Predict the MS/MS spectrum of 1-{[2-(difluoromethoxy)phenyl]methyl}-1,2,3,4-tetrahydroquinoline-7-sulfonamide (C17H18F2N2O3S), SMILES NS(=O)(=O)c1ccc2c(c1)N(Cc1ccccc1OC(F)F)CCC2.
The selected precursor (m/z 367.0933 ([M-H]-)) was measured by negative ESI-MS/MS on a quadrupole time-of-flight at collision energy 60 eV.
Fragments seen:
mz,intensity,formula
211.055,65,
209.039,100,C9H9N2O2S-
207.023,4,
195.036,59,
194.028,21,C9H8NO2S-
182.028,6,C8H8NO2S-
180.013,4,C8H6NO2S-
173.072,3,
155.004,4,
147.093,13,
146.061,3,C9H8NO-
145.077,11,
143.061,11,
131.074,20,C9H9N-
130.066,3,C9H8N-
130.054,5,
119.062,4,
79.981,25,H2NO2S-
78.973,11,HNO2S-
Ion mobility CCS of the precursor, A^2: 179.7
